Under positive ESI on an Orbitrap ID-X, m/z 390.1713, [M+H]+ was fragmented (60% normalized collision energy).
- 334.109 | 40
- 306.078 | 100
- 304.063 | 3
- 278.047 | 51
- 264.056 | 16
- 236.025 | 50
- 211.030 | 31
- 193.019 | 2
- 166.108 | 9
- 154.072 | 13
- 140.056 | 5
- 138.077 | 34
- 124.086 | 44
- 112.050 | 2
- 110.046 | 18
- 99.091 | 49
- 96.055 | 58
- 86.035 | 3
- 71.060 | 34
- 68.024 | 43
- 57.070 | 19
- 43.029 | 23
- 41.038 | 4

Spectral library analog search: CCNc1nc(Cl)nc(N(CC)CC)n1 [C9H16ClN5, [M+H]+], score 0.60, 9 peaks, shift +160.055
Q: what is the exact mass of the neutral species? 389.1650
What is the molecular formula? C14H21F6N5O
Fragmentation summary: 334.109 C10H14F6N5O+; 306.078 C8H10F6N5O+; 166.108 C7H12N5+; 57.070 C4H9+; 41.038 C3H5+
Which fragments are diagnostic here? 57.070 = butyl cation
Substructure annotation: trifluoromethyl
Structural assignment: CCC(C)Nc1nc(OC(C(F)(F)F)C(F)(F)F)nc(N(CC)CC)n1
